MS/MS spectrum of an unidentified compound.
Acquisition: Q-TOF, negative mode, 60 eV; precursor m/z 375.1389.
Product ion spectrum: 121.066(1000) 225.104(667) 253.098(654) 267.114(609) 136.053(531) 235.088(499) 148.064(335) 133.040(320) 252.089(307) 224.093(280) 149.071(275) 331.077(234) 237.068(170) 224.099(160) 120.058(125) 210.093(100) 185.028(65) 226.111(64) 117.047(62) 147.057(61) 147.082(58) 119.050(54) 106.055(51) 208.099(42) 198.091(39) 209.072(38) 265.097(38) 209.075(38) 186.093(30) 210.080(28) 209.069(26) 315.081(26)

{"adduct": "[M-H]-", "neutral_mass": "376.1457", "formula": "C19H24N2O4S", "smiles": "CCCOc1cc(C)c(C)cc1S(=O)(=O)Nc1ccc(NC(C)=O)cc1"}
